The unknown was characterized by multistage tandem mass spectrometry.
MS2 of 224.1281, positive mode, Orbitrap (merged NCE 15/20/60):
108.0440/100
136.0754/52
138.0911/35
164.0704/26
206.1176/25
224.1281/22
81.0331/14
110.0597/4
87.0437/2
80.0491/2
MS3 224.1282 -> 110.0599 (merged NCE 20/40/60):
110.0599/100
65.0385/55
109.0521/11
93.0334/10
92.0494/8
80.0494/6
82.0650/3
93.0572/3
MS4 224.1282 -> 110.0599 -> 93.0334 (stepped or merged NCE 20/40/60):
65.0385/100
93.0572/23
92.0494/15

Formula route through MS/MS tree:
C12H18NO3+ -(C6H10O2)-> C6H8NO+ -(H3N)-> C6H5O+
- Which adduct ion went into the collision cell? [M+H]+
- Formula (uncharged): C12H17NO3
- Compound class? Anilides
- Connectivity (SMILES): CCOc1ccc(NC(=O)CC(C)O)cc1
- So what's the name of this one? Bucetin
